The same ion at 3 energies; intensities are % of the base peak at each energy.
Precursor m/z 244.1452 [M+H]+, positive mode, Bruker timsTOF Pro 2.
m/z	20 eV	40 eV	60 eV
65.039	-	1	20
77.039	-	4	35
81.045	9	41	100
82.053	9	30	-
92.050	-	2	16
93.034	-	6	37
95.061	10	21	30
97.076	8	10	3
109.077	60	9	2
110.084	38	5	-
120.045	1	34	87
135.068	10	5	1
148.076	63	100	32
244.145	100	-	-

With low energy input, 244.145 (C14H18N3O+) is the prominent product ion; with high energy input, 81.045 (C4H5N2+) is.
formula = C14H17N3O
smiles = CCn1nccc1CN1CCOc2ccccc21
